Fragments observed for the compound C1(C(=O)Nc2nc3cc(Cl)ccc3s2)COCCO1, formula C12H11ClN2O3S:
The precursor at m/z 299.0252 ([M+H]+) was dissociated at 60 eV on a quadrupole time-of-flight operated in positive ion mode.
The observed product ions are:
Product m/z,abundance,assignment
87.0447,0.14,C4H7O2+
96.0040,0.08,
98.9999,0.06,
108.0032,0.09,
114.0112,0.05,
122.0064,0.14,
123.0142,0.23,
126.0107,0.04,
132.9984,0.03,C7H3NS+
142.9720,0.13,
148.9933,0.03,
149.0174,0.05,C7H5N2S+
150.0250,1.00,C7H6N2S+
157.9831,0.21,
169.9832,0.06,C7H5ClNS+
183.9623,0.08,
184.9941,0.45,C7H6ClN2S+
208.9933,0.04,C9H6ClN2S+
